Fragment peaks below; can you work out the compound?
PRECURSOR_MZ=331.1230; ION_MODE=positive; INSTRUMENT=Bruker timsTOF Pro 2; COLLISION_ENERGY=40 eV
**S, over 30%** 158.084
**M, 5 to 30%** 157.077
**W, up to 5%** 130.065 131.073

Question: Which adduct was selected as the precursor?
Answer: [M+H]+
Question: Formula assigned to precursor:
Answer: C16H19N4O2S+
Question: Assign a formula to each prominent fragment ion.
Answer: 158.084 C10H10N2+; 157.077 C10H9N2+; 130.065 C9H8N+
Question: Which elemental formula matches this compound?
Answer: C16H18N4O2S
Question: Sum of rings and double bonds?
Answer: 10
Question: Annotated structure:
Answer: Cc1nn(C)c(C)c1S(=O)(=O)Nc1ccc(C)c2ncccc12
